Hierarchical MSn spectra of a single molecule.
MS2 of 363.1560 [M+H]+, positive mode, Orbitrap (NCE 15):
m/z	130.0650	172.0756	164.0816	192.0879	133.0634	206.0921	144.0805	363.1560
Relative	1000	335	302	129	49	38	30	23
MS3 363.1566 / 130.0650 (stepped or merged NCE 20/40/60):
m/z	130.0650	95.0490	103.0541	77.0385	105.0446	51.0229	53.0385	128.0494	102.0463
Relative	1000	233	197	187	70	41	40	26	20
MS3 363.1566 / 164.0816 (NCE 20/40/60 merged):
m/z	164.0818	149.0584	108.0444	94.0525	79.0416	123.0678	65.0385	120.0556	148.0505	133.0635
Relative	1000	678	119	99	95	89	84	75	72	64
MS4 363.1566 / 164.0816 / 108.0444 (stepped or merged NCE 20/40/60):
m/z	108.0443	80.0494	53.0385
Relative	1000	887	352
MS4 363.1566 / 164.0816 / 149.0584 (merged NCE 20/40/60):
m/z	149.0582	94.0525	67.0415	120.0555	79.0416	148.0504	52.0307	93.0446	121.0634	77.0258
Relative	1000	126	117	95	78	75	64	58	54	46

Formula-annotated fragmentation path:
C19H19N6O2+, minus C10H11N5O2 gives C9H8N+
1. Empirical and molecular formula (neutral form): C19H18N6O2
2. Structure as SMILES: c1(CCC(=O)Nc2ccc(OC)c(-n3cnnn3)c2)c[nH]c2ccccc12
